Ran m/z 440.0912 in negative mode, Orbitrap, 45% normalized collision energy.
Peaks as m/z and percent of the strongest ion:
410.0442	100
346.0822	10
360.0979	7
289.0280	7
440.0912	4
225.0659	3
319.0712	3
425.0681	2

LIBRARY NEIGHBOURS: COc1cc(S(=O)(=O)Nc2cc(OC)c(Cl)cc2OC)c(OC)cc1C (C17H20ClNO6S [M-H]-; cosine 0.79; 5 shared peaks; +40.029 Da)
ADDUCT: [M-H]-
NEUTRAL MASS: 441.0995
FORMULA: C21H19N3O6S
FRAGMENTS: 410.0442 C19H12N3O6S-, 289.0280 C13H9N2O4S-
SMILES: COc1ccc(OC)c(NS(=O)(=O)c2ccc3c(c2)C(=O)N(C)c2ncccc2O3)c1
